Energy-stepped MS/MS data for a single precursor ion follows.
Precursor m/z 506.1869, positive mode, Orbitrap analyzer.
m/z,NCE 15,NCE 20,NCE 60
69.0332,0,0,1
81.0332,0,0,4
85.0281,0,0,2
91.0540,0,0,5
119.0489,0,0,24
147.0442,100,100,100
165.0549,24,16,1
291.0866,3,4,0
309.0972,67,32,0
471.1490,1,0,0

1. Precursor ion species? [M+NH4]+
2. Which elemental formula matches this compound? C21H28O13
3. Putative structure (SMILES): O=C(C=Cc1ccc(O)cc1)OCC1OC(O)C(OC2OC(CO)C(O)C(O)C2O)C(O)C1O
